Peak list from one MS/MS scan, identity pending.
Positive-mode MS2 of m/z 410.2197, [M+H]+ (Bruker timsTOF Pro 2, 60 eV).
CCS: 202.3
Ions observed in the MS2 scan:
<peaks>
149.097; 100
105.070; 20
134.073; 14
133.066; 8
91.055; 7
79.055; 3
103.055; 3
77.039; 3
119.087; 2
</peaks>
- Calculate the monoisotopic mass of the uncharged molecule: 409.2114
- The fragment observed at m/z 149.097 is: C10H13O+
- Which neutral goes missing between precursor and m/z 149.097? C12H15N5O2
- Chemical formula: C22H27N5O3
- List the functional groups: methoxy; tertiary amine; benzene ring; piperidine
- What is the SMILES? COc1c(C)cc(CN2CCC(OC)(c3nc(-c4cnccn4)no3)CC2)cc1C
